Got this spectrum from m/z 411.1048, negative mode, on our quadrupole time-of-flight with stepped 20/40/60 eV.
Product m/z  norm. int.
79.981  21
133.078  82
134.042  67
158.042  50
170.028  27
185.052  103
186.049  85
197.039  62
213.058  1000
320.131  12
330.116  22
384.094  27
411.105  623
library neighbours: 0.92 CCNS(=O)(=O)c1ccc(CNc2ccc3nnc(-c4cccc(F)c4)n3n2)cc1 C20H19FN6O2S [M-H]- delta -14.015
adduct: [M-H]-
formula: C19H17FN6O2S
groups: sulfonamide; benzene ring; aryl fluoride
smiles: Fc1ccc(-c2nnc3ccc(NCc4ccc(S(N)(=O)=O)c(C)c4)nn23)cc1
